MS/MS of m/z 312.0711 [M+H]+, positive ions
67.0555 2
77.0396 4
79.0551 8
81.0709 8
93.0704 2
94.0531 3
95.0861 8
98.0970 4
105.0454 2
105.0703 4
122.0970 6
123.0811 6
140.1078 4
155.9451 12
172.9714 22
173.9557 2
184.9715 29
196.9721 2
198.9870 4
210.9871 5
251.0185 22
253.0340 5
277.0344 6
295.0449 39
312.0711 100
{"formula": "C13H18BrN3O", "precursor_ion": "C13H19BrN3O+", "smiles": "NC(=O)CC1CCCN(c2ncccc2Br)CC1", "instrument": "Bruker timsTOF Pro 2", "collision_energy": "stepped 20/40/60 eV", "ccs": "156.1"}
